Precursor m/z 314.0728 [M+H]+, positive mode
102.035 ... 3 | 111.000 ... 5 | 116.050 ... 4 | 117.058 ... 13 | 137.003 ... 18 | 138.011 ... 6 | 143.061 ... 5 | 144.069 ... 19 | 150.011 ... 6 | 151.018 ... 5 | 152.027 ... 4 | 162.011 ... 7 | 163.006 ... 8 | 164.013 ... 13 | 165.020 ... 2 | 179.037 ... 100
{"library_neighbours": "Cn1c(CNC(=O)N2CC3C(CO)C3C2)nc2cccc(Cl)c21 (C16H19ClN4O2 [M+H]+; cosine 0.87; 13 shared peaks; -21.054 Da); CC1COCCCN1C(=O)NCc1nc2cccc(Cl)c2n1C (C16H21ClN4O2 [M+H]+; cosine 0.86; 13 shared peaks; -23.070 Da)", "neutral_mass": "313.0652", "formula": "C13H16ClN3O2S", "smiles": "CCS(=O)(=O)N1CCN(c2ccc(Cl)cc2C#N)CC1", "instrument": "Bruker timsTOF Pro 2", "collision_energy": "60 eV", "ccs": "167.7"}
